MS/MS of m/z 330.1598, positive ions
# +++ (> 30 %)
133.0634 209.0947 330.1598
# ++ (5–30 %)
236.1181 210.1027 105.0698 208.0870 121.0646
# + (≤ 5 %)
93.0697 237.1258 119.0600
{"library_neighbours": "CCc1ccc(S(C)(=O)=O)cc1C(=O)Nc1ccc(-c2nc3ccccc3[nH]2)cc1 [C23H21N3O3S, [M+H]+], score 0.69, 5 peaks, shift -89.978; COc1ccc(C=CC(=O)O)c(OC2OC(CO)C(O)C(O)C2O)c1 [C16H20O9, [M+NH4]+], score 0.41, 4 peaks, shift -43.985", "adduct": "[M+H]+", "neutral_mass": "329.1528", "candidate_formulas": "C21H19N3O (-0.9 ppm), C13H21ClFN7 (-1.8 ppm), C8H18F3N9O2 (-3.1 ppm), C14H16FN9 (+3.8 ppm); 21 CHNOPSFCl formulas within 5 ppm", "formula": "C21H19N3O", "smiles": "c1ccc(Nc2nc3ccccc3n2CCOc2ccccc2)cc1", "name": "N-[1-(2-phenoxyethyl)-1H-benzimidazol-2-yl]-N-phenylamine", "instrument": "Orbitrap ID-X", "collision_energy": "NCE 45%"}
